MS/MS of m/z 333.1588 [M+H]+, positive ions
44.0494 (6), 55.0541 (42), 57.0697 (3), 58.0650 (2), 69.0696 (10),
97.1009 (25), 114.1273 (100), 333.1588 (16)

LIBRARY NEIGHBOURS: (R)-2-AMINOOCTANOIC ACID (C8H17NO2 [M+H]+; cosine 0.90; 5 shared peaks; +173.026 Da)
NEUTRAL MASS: 332.1518
CANDIDATE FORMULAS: C13H24N4O4S (-0.9 ppm), C16H20F4N2O (+1.0 ppm), C10H22F2N4O6 (+2.4 ppm), C15H25ClN2O4 (+3.7 ppm); 25 CHNOPSFCl formulas within 5 ppm
FORMULA: C13H24N4O4S
SMILES: CC(C)CC(C)(CN)NS(=O)(=O)c1cn(C)c(=O)n(C)c1=O
INSTRUMENT: Orbitrap ID-X, MSn scans merged into one pseudo-MS2
COLLISION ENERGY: stepped or merged NCE 15/20/30/40/60
